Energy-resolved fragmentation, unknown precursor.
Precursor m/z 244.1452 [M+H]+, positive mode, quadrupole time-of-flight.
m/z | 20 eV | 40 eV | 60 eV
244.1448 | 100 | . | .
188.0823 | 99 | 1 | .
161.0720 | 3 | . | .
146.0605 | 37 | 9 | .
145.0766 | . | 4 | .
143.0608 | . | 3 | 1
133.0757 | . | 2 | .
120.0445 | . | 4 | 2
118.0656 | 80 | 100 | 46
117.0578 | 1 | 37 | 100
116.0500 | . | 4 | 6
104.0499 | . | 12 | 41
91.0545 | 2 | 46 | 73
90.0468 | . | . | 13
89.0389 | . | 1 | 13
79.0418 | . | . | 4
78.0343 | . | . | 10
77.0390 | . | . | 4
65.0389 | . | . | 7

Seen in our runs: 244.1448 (C14H18N3O+) tops the low-energy scan, 117.0578 (C8H7N+) tops the high-energy scan.
Question: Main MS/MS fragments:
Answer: 188.0823 C10H10N3O+, 146.0605 C9H8NO+, 118.0656 C8H8N+, 117.0578 C8H7N+, 104.0499 C7H6N+, 90.0468 C7H6+, 89.0389 C7H5+, 78.0343 C5H4N+
Question: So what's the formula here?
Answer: C14H17N3O
Question: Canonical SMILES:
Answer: CC(C)(C)c1noc(C2(c3cccnc3)CC2)n1
